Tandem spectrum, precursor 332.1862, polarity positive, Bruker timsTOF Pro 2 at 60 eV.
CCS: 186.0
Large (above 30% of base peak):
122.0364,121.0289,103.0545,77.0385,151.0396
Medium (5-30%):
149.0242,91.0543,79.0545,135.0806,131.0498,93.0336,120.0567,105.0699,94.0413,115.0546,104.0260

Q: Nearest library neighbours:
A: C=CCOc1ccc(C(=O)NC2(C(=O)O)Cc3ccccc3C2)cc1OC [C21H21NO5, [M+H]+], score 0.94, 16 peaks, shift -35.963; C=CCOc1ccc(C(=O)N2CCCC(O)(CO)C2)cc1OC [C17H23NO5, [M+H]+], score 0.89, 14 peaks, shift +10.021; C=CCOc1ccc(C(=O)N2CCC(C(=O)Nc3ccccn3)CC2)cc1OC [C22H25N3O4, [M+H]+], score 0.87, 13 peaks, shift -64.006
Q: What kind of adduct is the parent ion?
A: [M+H]+
Q: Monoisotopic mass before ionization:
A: 331.1784
Q: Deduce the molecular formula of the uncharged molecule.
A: C19H25NO4
Q: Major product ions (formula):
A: 151.0396 C8H7O3+; 122.0364 C7H6O2+; 121.0289 C7H5O2+; 103.0545 C8H7+; 77.0385 C6H5+
Q: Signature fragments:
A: 77.0385 = phenyl
Q: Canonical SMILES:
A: C1(C2CCC2)CN(C(=O)c2ccc(OCC=C)c(OC)c2)CCO1
